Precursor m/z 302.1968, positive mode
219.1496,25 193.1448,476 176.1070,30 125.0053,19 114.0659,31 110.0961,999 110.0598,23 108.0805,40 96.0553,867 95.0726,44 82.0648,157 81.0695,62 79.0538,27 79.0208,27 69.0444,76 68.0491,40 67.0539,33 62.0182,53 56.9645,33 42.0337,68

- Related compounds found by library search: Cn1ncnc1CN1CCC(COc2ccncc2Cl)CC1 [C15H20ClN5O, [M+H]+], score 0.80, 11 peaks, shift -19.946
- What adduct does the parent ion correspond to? [M+H]+
- Candidate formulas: C15H27NO5 (+2.0 ppm), C16H23N5O (-2.4 ppm), C8H25ClFN9 (-3.4 ppm); 5 CHNOPSFCl formulas within 5 ppm
- Provide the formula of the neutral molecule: C16H23N5O
- Give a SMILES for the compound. Cc1cccnc1OCC1CCN(Cc2nncn2C)CC1
- Instrument: Orbitrap ID-X
- Collision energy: NCE 60%
